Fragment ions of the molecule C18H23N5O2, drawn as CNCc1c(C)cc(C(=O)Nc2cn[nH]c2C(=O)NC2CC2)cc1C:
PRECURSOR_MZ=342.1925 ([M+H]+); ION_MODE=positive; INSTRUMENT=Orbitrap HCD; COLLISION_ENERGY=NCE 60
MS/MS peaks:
-----
m/z=91.0538; rel_int=253; assignment=C7H7+
m/z=110.0347; rel_int=114; assignment=C4H4N3O+
m/z=115.0538; rel_int=246; assignment=C9H7+
m/z=117.0696; rel_int=610; assignment=C9H9+
m/z=118.0774; rel_int=805; assignment=C9H10+
m/z=119.0852; rel_int=337; assignment=C9H11+
m/z=123.0799; rel_int=149
m/z=133.0644; rel_int=753; assignment=C9H9O+
m/z=135.0801; rel_int=600; assignment=C9H11O+
m/z=136.0138; rel_int=348; assignment=C5H2N3O2+
m/z=145.0645; rel_int=999; assignment=C10H9O+
m/z=145.0759; rel_int=133; assignment=C9H9N2+
m/z=146.0723; rel_int=453
m/z=161.0833; rel_int=261
m/z=254.0921; rel_int=538; assignment=C14H12N3O2+
-----
